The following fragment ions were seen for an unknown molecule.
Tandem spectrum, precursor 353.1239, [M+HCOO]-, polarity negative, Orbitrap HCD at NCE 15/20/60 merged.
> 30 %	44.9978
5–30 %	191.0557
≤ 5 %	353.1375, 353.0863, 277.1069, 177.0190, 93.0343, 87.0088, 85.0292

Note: [M+HCOO]- assumed; M = 353.1239 - 44.9982 = 308.1257 Da.
With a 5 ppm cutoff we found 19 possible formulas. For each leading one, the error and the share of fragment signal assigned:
C14H22F2O3S -0.2 ppm, 100%
C16H20O6 -0.9 ppm, 100%
C12H17ClN8 -2.5 ppm, 99%
C13H12N10 +3.4 ppm, 99%
Both C16H20O6 and C14H22F2O3S account for the product ions equally. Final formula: C16H20O6 (-0.9 ppm, RDBE 7).
Fragment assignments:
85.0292 C4H5O2-, loss of C13H16O6
44.9978 CHO2-, loss of C16H20O6
Possible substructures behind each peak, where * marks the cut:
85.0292 *C(=C)C(=O)OC
Thus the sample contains 12-Methoxyvernolepin (C16H20O6), drawn as C1(=C)C(=O)OCC2(C=C)CC(O)C(C(=C)C(=O)OC)C(O)C12.
Biosynthetic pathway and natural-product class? Terpenoids / Sesquiterpenoids
Where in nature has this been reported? Baccharoides lasiopus
